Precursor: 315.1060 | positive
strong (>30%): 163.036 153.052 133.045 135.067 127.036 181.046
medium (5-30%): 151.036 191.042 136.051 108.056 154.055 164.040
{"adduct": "[M+H]+", "formula": "C16H12F2N4O", "fragments": "191.042 C10H5F2N2+, 153.052 C9H7F2+, 151.036 C9H5F2+, 133.045 C9H6F+, 127.036 C7H5F2+", "smiles": "Cc1cncnc1-c1noc(C2CC2c2ccc(F)cc2F)n1", "name": "rac-4-{5-[(1R,2R)-2-(2,4-difluorophenyl)cyclopropyl]-1,2,4-oxadiazol-3-yl}-5-methylpyrimidine", "instrument": "Bruker timsTOF Pro 2", "collision_energy": "40 eV", "ccs": "174.2"}
